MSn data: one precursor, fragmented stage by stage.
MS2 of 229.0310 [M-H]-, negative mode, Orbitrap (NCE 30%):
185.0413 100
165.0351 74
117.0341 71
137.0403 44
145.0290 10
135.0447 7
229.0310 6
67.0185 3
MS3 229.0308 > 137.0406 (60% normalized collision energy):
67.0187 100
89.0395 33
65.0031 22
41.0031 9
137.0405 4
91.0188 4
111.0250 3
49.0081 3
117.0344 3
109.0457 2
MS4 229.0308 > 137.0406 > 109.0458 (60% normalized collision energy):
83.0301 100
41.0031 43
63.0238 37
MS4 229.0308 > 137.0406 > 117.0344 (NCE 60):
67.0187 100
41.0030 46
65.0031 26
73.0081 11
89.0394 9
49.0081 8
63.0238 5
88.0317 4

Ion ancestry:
C10H7F2O4- -(C2HFO3)-> C8H6FO- -(CO)-> C7H6F-
C10H7F2O4- -(C2HFO3)-> C8H6FO- -(FH)-> C8H5O-
1. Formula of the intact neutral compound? C10H8F2O4
2. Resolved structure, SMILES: O=C(O)C1Cc2ccc(OC(F)F)cc2O1
3. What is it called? 6-(difluoromethoxy)-2,3-dihydro-1-benzofuran-2-carboxylic acid
